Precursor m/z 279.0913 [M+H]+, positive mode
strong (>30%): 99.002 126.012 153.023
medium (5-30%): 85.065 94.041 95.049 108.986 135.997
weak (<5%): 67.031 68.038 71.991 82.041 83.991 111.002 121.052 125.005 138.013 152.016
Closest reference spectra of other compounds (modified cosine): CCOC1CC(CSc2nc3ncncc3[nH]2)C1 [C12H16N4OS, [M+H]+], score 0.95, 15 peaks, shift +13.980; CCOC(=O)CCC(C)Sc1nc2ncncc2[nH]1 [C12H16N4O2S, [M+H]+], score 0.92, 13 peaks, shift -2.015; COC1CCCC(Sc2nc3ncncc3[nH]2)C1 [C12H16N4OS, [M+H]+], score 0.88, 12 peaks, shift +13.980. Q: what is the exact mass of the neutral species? 278.0837. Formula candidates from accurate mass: C12H14N4O2S (+1.0 ppm), C10H16FN2O4P (+3.1 ppm), C9H13ClF2N6 (-6.5 ppm), C11H16ClF5 (-7.4 ppm), C8H16F2O8 (+9.7 ppm); 37 CHNOPSFCl formulas within 10 ppm. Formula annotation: C12H14N4O2S. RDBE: 8. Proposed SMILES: COC(=O)CC1(CSc2nc3ncncc3[nH]2)CC1. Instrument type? Bruker timsTOF Pro 2. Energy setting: 60 eV. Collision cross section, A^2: 162.6.
